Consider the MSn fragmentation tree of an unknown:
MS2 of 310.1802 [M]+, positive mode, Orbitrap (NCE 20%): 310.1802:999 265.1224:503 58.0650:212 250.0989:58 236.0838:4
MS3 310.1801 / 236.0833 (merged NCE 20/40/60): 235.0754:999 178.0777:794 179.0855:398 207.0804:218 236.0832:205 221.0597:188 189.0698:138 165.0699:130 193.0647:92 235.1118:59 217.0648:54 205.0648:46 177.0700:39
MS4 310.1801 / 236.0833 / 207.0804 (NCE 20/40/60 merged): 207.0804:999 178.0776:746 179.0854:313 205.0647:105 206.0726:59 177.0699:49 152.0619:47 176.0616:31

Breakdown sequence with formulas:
C20H24NO2+, minus C4H12N gives C16H12O2+, minus CHO gives C15H11O+
Formula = C20H24NO2+
Name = N-Methylnuciferine
Smiles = COc1cc2c3c(c1OC)-c1ccccc1CC3[N+](C)(C)CC2
